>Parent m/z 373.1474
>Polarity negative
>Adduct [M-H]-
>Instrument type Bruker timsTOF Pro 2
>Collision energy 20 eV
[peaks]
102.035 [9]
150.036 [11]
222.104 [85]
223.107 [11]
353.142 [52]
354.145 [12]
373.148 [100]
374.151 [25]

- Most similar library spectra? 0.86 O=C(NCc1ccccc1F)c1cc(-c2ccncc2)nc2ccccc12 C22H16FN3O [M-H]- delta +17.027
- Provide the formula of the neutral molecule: C22H19FN4O
- Which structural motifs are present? amide; benzene ring; pyridine; pyrazole; aryl fluoride
- Any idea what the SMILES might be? Cc1nn(C)c2nc(-c3ccccc3)cc(C(=O)NCc3ccccc3F)c12
